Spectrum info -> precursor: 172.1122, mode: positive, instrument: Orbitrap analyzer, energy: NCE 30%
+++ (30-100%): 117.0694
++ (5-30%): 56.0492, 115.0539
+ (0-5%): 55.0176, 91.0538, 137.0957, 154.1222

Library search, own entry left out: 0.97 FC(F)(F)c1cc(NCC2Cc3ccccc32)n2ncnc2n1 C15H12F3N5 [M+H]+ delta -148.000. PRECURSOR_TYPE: [M+H]+. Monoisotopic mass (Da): 171.1048. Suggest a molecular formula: C12H13N. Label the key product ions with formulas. 117.0694 C9H9+, 115.0539 C9H7+, 56.0492 C3H6N+. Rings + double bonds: 7. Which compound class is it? Benzenoids > Indanes. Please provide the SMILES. C#CCNC1CCc2ccccc21. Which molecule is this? rasagiline.
